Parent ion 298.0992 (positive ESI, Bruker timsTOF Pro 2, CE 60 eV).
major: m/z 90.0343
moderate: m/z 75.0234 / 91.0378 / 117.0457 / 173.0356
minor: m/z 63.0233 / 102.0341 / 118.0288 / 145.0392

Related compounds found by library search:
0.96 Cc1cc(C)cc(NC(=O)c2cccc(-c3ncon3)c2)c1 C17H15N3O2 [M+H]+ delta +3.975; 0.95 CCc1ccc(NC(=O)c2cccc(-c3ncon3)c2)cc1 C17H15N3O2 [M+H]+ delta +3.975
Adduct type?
[M+H]+
Neutral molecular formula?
C16H12FN3O2
Identify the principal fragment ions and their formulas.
173.0356 C9H5N2O2+; 118.0288 C7H4NO+; 102.0341 C7H4N+; 90.0343 C6H4N+; 75.0234 C6H3+
Annotated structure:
Cc1ccc(F)cc1NC(=O)c1cccc(-c2ncon2)c1
